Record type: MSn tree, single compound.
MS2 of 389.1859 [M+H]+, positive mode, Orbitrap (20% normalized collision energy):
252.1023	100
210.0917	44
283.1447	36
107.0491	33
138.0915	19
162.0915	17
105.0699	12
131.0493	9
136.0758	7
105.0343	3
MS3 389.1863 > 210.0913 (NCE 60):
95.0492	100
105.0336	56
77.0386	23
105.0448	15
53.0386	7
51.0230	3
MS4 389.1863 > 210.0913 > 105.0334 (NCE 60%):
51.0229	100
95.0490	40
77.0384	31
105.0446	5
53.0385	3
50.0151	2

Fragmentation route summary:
C24H25N2O3+ -(C10H13NO2)-> C14H12NO+ -(C7H7N)-> C7H5O+
formula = C24H24N2O3
smiles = N(C)(Cc1ccc(O)cc1)C(=O)CC(NC(=O)c1ccccc1)c1ccccc1
